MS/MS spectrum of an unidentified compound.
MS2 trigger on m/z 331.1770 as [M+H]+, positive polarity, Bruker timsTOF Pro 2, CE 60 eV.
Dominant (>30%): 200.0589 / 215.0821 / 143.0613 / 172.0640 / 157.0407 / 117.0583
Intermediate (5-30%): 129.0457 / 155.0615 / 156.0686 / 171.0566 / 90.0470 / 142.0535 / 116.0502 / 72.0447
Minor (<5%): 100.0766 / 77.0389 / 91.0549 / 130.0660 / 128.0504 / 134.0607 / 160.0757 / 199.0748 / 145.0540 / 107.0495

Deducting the [M+H]+ adduct from the precursor gives 331.1770 - 1.0073 = 330.1697 Da.
Formula: C17H22N4O3, +1.6 ppm, RDBE 9 (one of 39 candidates at 10 ppm).
Explaining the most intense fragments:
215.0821 C12H11N2O2+, loss of C5H12N2O
200.0589 C11H8N2O2+, loss of C6H15N2O
172.0640 C10H8N2O+, loss of C7H15N2O2
171.0566 C10H7N2O+, loss of C7H16N2O2
156.0686 C10H8N2+, loss of C7H15N2O3
155.0615 C10H7N2+, loss of C7H16N2O3
143.0613 C9H7N2+, loss of C8H16N2O3
Structural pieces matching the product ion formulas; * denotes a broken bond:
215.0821 *C(=O)c1ccn(-c2cc(C)ccc2OC)n1
156.0686 *c1ccn(-c2cc(C)ccc2*)n1
155.0615 *c1ccn(-c2cc(C)ccc2*)n1
Hit: 3-{[1-(2-methoxy-5-methylphenyl)-1H-pyrazol-3-yl]formamido}-N,N-dimethylpropanamide, C17H22N4O3, COc1ccc(C)cc1-n1ccc(C(=O)NCCC(=O)N(C)C)n1
